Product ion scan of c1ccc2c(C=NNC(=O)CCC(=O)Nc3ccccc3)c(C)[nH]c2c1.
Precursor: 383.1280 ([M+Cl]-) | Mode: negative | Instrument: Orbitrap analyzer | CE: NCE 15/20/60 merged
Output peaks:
strong (>30%): 347.151 [C20H19N4O2-] 155.061 [C10H7N2-]
medium (5-30%): 172.087 [C10H10N3-] 98.024 [C4H4NO2-] 92.050 [C6H6N-]
weak (<5%): 254.092 [C14H12N3O2-] 157.076 [C10H9N2-] 146.060 [C9H8NO-] 130.066 [C9H8N-] 41.998 [CNO-]
